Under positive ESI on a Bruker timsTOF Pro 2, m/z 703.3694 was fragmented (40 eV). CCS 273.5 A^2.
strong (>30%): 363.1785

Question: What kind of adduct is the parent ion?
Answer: [2M+Na]+
Question: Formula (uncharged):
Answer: C19H24N4O2
Question: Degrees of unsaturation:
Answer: 10
